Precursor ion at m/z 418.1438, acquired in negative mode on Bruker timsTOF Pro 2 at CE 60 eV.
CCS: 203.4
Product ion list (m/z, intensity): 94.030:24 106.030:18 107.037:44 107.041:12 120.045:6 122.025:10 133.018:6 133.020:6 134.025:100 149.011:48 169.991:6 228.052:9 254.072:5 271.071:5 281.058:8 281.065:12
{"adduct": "[M-H]-", "neutral_mass": "419.1515", "formula": "C20H25N3O5S", "smiles": "CCOc1ncccc1C(=O)Nc1ccc(OC)c(S(=O)(=O)N2CCCCC2)c1"}
